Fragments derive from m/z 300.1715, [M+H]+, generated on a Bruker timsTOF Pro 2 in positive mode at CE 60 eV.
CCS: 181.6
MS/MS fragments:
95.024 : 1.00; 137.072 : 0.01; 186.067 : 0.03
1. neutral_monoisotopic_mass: 299.1634
2. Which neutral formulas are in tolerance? C11H27Cl2N5 (-0.4 ppm), C10H21N9S (+0.5 ppm), C17H21N3O2 (+2.8 ppm), C9H26ClN7S (-5.6 ppm), C10H26FN5S2 (+9.6 ppm); 21 CHNOPSFCl formulas within 10 ppm
3. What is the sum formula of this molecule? C17H21N3O2
4. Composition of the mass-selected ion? C17H22N3O2+
5. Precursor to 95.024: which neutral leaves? C13H19NO
6. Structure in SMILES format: CC(C)n1ccc(C(=O)Nc2ccc(OCC3CC3)cc2)n1
